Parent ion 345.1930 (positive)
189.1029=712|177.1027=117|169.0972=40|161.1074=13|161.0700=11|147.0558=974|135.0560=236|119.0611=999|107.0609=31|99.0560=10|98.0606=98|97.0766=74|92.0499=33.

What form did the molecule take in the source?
[M+H]+
Which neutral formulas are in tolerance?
C18H24N4O3 (+2.6 ppm), C11H29FN6OS2 (+8.4 ppm), C12H29ClN4O5 (+8.9 ppm); 42 CHNOPSFCl formulas within 10 ppm
Molecular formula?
C18H24N4O3
Precursor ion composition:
C18H25N4O3+
Chemical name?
1-[3-oxo-3-(5-oxo-1,4-diazepan-1-yl)propyl]-3-propyl-2,3-dihydro-1H-1,3-benzodiazol-2-one
What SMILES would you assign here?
C1CN(C(=O)CCn2c(=O)n(CCC)c3ccccc32)CCC(=O)N1
Instrument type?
Bruker timsTOF Pro 2
Which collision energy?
60 eV
CCS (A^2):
175.4
